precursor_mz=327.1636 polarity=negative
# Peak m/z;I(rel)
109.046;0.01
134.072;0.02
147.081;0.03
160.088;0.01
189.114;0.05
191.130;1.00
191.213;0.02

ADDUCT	[M-H]-
FORMULA	C18H21FN4O
FRAGMENTS	191.130 C10H15N4-, 189.114 C10H13N4-
SMILES	O=C(Cc1ccccc1F)N1CCC(c2n[nH]c(C3CC3)n2)CC1
INSTRUMENT	Bruker timsTOF Pro 2
COLLISION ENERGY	40 eV
CCS	186.7
